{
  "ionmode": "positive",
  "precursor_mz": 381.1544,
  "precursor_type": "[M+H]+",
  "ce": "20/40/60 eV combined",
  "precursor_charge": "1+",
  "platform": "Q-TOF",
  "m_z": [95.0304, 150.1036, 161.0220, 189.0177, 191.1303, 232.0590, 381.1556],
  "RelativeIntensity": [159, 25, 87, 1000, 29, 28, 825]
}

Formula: C18H19F3N4O2. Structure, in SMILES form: FC(F)(F)Oc1ccc(C(=O)N2CCN(c3nc(C)cc(C)n3)CC2)cc1. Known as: 4,6-dimethyl-2-{4-[4-(trifluoromethoxy)benzoyl]piperazin-1-yl}pyrimidine.
